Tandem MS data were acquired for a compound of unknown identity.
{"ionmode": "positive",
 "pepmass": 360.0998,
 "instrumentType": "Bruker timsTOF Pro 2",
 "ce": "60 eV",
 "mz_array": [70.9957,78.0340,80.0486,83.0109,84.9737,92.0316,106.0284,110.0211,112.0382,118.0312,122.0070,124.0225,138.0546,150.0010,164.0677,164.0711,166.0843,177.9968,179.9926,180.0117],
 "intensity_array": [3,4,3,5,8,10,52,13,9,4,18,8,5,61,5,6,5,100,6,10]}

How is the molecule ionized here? [M+H]+
What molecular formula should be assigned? C15H16F3N3O2S
Enter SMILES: O=C(NCC1CCN(CC(F)(F)F)C1)c1csc(-c2ccoc2)n1
